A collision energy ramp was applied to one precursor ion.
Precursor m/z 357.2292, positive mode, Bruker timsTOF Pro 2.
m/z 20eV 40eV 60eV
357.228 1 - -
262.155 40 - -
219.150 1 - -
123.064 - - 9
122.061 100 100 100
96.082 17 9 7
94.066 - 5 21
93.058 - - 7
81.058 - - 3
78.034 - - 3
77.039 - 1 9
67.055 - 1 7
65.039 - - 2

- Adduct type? [M+H]+
- Assign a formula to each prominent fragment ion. 262.155 C14H20N3O2+, 122.061 C7H8NO+, 96.082 C6H10N+, 94.066 C6H8N+
- Proposed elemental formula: C20H28N4O2
- Predicted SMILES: Cc1ccn(C)c1C(=O)NC1CCC(NC(=O)c2c(C)ccn2C)CC1
- Structure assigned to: N-[4-(1,3-dimethyl-1H-pyrrole-2-amido)cyclohexyl]-1,3-dimethyl-1H-pyrrole-2-carboxamide
